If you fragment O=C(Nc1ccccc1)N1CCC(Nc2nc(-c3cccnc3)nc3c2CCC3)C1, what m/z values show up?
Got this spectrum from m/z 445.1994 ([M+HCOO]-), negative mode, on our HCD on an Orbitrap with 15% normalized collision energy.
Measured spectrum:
intense, >30%: 399.194 [C23H23N6O-]
moderate, 5-30%: 44.998 92.050 [C6H6N-] 306.136 [C17H16N5O-]
faint, <5%: 445.200
